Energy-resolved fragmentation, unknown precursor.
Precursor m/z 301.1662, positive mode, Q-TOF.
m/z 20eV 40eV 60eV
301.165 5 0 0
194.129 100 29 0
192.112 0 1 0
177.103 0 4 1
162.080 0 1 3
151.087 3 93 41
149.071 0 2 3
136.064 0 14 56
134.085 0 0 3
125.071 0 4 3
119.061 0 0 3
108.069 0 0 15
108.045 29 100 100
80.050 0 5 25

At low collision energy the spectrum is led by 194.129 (C10H16N3O+); at high energy, 108.045 (C6H6NO+) takes over.
Question: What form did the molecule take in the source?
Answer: [M+H]+
Question: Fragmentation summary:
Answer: 194.129 C10H16N3O+, 151.087 C8H11N2O+, 136.064 C7H8N2O+, 108.069 C6H8N2+, 108.045 C6H6NO+, 80.050 C5H6N+
Question: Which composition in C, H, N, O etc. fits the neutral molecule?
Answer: C16H20N4O2
Question: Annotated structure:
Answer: COc1ccc(N2CCN(C(=O)c3c[nH]cc3C)CC2)nc1
